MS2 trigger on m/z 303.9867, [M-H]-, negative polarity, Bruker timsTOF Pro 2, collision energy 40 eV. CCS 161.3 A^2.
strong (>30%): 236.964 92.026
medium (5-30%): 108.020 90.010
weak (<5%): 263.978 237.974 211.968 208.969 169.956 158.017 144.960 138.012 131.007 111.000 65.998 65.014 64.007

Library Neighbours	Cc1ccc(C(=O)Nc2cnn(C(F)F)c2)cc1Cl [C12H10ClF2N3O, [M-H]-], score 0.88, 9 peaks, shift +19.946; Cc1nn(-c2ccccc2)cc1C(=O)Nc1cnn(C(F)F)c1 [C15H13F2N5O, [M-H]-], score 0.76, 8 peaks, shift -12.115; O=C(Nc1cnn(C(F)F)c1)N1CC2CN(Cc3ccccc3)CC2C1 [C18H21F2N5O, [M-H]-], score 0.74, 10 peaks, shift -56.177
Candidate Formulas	C7H10F2NO6PS (+1.7 ppm), C11H7Cl2F2N3O (+1.8 ppm), C7H13FNO5PS2 (-5.6 ppm), C9H8F5NOS2 (-9.1 ppm); 66 CHNOPSFCl formulas within 10 ppm
Formula	C11H7Cl2F2N3O
Precursor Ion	C11H6Cl2F2N3O-
Rdbe	8
Groups	amide; benzene ring; pyrazole; aryl chloride
Smiles	c1c(Cl)cc(Cl)cc1C(=O)Nc1cnn(C(F)F)c1
